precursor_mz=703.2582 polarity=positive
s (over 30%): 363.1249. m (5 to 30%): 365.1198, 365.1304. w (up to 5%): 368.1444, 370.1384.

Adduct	[2M+Na]+
Formula	C17H22ClFN2O2
Instrument	Bruker timsTOF Pro 2
Collision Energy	stepped 20/40/60 eV
Ccs	261.3
